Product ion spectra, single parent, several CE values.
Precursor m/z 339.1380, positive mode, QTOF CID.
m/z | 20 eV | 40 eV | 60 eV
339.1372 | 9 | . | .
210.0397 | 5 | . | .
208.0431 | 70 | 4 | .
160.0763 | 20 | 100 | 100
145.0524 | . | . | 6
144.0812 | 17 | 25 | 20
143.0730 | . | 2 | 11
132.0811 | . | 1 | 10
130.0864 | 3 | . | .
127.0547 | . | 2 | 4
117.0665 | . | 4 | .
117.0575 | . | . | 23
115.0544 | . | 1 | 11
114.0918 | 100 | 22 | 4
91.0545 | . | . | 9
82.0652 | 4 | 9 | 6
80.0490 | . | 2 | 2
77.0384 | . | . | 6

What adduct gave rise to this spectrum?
[M+H]+
Identify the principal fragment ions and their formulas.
208.0431 C10H10NO2S+; 144.0812 C10H10N+; 143.0730 C10H9N+; 115.0544 C9H7+; 114.0918 C6H12NO+
MolecularFormula:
C16H22N2O4S
In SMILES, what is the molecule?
COC1CC(CO)N(S(=O)(=O)c2c(C)n(C)c3ccccc23)C1
